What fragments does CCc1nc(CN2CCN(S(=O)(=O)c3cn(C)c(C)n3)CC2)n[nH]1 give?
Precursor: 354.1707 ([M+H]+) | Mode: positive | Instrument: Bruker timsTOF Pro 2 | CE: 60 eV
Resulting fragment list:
[68.050,14]
[82.052,13]
[83.060,20]
[95.061,27]
[97.076,84]
[98.072,7]
[98.084,43]
[101.017,11]
[109.076,60]
[110.072,100]
[124.088,14]
[139.098,14]
[143.028,6]
[153.114,29]
[159.023,87]
[202.064,10]
Collision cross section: 182.0
